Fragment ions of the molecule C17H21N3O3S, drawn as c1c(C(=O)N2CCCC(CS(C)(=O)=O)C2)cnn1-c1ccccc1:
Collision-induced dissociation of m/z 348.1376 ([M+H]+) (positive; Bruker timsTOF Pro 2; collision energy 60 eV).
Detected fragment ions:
m/z (Th)     abundance    label
77.0393      0.149        C6H5+
89.0398      0.083
102.0350     0.038
104.0502     0.097        C7H6N+
115.0550     0.061
116.0507     0.348
117.0453     0.020
128.0500     0.043        C9H6N+
129.0453     0.083
142.0533     0.039
143.0605     0.126        C9H7N2+
144.0452     0.105
145.0403     0.073        C8H5N2O+
171.0560     1.000        C10H7N2O+
